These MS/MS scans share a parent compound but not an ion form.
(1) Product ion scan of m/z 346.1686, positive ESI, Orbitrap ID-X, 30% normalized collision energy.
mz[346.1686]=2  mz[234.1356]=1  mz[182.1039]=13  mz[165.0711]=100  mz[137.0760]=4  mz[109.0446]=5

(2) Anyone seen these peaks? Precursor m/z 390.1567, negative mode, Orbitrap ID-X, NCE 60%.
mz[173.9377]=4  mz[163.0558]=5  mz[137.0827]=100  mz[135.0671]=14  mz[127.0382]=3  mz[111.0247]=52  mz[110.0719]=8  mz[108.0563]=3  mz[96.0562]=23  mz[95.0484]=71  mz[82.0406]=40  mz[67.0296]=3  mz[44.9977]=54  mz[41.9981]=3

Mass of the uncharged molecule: 345.1613 from 346.1686 as [M+H]+, 345.1585 from 390.1567 as [M+HCOO]-.
Question: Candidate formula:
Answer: C17H20FN5O2
Question: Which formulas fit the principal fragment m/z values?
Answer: from the [M+H]+ precursor, 182.1039 C7H12N5O+; 165.0711 C10H10FO+; 137.0760 C9H10F+; 109.0446 C7H6F+
Question: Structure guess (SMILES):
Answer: Cc1nc2n(n1)CCN(C(=O)NC1CCCOc3cc(F)ccc31)C2
